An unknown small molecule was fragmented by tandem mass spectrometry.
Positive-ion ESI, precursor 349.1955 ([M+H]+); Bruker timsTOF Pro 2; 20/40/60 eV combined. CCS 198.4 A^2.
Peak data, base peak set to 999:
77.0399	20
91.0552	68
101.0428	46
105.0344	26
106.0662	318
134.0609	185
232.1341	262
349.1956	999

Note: [M+H]+ assumed; M = 349.1955 - 1.0073 = 348.1882 Da.
formula_candidates=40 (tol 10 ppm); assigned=C19H28N2O2S; error=+3.1 ppm; rdbe=7
Assign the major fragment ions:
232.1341 C14H18NO2+, loss of C5H11NS
134.0609 C8H8NO+, loss of C11H21NOS
106.0662 C7H8N+, loss of C12H21NO2S
101.0428 C5H9S+, loss of C14H20N2O2
91.0552 C7H7+, loss of C12H22N2O2S; benzyl/tropylium
Fragments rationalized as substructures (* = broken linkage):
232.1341 *C(=O)c1ccc(CN2CCC(CO)CC2)cc1
101.0428 *CC1CCCS1
91.0552 *Cc1ccc(*)cc1
With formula C19H28N2O2S, the structure that explains the spectrum is O=C(NCC1CCCS1)c1ccc(CN2CCC(CO)CC2)cc1.
